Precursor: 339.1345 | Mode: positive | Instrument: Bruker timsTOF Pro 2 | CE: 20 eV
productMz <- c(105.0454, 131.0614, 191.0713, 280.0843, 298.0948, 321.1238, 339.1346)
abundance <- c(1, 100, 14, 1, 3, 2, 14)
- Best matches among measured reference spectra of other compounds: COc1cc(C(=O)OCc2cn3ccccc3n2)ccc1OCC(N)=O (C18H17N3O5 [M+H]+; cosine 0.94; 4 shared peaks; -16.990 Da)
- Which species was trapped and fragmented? [M+H]+
- What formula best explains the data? C19H18N2O4
- Which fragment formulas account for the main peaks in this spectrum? 191.0713 C11H11O3+, 131.0614 C8H7N2+
- SMILES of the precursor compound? C=CCOc1ccc(C(=O)OCc2cn3ccccc3n2)cc1OC
